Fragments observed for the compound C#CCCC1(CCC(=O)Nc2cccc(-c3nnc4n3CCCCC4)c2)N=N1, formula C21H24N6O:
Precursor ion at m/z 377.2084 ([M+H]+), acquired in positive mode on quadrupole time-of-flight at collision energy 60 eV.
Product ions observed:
S (>30%): m/z 119.0612, 174.0914, 201.1260, 227.1320, 228.1379, 269.1409
M (5-30%): m/z 187.0990, 199.0986, 200.1191, 214.0856
CCS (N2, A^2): 195.3
